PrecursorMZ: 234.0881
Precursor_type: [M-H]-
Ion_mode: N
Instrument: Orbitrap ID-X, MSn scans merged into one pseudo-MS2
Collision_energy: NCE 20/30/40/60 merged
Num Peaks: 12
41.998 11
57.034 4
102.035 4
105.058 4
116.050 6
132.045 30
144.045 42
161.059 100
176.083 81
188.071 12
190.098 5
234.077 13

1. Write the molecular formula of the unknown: C11H13N3O3
2. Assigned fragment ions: 190.098 C10H12N3O-; 176.083 C9H10N3O-; 161.059 C8H7N3O-
3. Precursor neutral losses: CO2 (carbon dioxide) to 190.098
4. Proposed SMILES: c1c(C)nc2c(c1C)c(OCC(=O)O)nn2C
